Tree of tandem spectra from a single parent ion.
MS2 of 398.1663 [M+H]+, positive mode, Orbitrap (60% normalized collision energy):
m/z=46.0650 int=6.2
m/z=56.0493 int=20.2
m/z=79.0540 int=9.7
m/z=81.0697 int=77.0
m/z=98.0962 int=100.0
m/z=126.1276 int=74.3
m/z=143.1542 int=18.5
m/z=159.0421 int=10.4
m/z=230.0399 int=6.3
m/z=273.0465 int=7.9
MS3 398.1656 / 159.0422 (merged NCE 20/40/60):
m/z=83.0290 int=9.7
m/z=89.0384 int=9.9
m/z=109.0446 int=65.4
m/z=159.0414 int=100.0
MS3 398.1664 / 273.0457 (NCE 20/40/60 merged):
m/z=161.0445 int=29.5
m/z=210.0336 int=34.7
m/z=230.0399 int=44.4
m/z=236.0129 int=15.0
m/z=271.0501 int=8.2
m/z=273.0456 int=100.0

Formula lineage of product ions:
C17H22F6N3O+, minus C8H15N gives C9H7F6N2O+
Question: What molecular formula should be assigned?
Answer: C17H21F6N3O
Question: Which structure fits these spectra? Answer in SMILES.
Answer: CN(C)C1CCCCC1NC(=O)Nc1cc(C(F)(F)F)cc(C(F)(F)F)c1
